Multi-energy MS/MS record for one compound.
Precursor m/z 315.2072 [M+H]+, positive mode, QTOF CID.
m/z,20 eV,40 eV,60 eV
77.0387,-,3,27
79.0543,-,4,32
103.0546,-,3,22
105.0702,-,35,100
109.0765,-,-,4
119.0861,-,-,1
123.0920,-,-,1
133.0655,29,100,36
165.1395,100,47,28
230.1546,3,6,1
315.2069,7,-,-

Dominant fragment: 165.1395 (C10H17N2+) at low energy, 105.0702 (C8H9+) at high energy.
fragments	165.1395 C10H17N2+, 133.0655 C9H9O+, 105.0702 C8H9+, 103.0546 C8H7+, 79.0543 C6H7+, 77.0387 C6H5+
formula	C19H26N2O2
smiles	Cc1ccc(C(=O)N2CCCCC2CN2CCCC2=O)cc1C
